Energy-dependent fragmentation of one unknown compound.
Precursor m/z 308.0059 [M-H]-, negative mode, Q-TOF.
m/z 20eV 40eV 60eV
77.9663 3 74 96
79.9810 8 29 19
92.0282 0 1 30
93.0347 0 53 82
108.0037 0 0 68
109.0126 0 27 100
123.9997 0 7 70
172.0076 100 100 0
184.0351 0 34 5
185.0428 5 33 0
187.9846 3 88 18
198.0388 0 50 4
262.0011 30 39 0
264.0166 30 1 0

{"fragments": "264.0166 C12H10NO2S2-; 262.0011 C12H8NO2S2-; 187.9846 C6H6NO2S2-; 185.0428 C12H9S-; 184.0351 C12H8S-; 123.9997 C6H4OS-; 109.0126 C6H5S-; 108.0037 C6H4S-", "formula": "C13H11NO4S2", "smiles": "NS(=O)(=O)c1ccc(Sc2ccccc2C(=O)O)cc1"}
